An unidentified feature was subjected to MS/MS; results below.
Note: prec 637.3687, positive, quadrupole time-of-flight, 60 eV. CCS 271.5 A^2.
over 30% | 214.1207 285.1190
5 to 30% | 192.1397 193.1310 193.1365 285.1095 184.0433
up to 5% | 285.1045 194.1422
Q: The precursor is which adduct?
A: [2M+Na]+
Q: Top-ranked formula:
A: C16H25N3O3
Q: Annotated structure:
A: c1(OCCC)cc(C)ccc1NC(C)C(=O)NC(=O)NCC
